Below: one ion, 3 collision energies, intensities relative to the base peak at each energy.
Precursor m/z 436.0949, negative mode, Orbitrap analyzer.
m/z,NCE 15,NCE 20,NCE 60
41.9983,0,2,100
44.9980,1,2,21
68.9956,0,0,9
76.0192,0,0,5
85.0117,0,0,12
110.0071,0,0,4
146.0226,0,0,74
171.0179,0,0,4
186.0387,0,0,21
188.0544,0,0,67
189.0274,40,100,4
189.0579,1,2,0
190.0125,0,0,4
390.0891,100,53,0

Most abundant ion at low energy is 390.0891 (C19H15F3N3OS-); at high energy it is 41.9983 (CNO-).
{"adduct": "[M+HCOO]-", "fragments": "390.0891 C19H15F3N3OS-, 146.0226 C6H3F3N-, 41.9983 CNO-", "formula": "C19H16F3N3OS", "smiles": "Cc1sc(CCNC(=O)c2ccc(C(F)(F)F)nc2)nc1-c1ccccc1"}
